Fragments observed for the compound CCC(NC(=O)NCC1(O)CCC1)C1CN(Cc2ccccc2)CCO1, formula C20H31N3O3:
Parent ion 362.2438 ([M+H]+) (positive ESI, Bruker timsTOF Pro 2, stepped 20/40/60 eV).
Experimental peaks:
strong (>30%): 261.161 91.055
medium (5-30%): 362.244 235.181 218.155
weak (<5%): 148.113 84.081
CCS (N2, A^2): 192.2
